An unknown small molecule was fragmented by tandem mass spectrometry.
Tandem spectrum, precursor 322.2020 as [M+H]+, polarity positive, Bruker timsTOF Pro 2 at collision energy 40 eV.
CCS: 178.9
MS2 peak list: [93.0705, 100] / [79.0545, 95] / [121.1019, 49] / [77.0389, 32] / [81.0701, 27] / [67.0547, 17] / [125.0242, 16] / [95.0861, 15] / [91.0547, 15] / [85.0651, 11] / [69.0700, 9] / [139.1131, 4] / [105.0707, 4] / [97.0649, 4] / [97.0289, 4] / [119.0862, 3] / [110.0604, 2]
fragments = 121.1019 C9H13+, 93.0705 C7H9+, 81.0701 C6H9+, 79.0545 C6H7+, 77.0389 C6H5+
formula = C18H27NO4
rdbe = 6
groups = phenol; tertiary amine
smiles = CCOC1CC(N(C)Cc2cc(=O)c(O)co2)C12CCCCC2
name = 2-[({3-ethoxyspiro[3.5]nonan-1-yl}(methyl)amino)methyl]-5-hydroxy-4H-pyran-4-one
